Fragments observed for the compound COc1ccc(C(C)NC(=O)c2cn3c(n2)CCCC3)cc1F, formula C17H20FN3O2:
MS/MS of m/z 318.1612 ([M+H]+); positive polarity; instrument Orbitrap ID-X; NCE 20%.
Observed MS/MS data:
strong (>30%): 153.0710 166.0976
medium (5-30%): 167.0817
